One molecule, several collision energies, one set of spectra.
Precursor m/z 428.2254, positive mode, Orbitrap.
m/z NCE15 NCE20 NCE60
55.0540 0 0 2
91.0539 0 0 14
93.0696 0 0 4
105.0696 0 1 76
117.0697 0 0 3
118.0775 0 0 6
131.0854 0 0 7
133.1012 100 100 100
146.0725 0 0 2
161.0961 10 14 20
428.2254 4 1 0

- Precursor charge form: [M+H]+
- Anyone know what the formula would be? C25H33NO3S
- Structure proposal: CC(C)c1ccc(CN(C(=O)c2ccc(C(C)(C)C)cc2)C2CCS(=O)(=O)C2)cc1
- Give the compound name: 4-tert-butyl-N-(1,1-dioxidotetrahydrothiophen-3-yl)-N-[4-(propan-2-yl)benzyl]benzamide
